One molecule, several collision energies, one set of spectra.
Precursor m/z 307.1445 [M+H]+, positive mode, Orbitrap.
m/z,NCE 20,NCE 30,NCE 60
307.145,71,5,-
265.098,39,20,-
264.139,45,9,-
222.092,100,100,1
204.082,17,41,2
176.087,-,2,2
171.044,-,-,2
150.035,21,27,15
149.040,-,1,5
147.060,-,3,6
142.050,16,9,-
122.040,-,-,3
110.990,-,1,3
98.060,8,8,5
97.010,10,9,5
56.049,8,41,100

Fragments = 265.098 C13H14FN2O3+; 264.139 C15H19FNO2+; 222.092 C12H13FNO2+; 204.082 C12H11FNO+; 150.035 C8H5FNO+; 142.050 C6H8NO3+
Formula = C16H19FN2O3
Smiles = CC1=C(C(=O)OC(C)C)C(c2ccccc2F)NC(=O)N1C
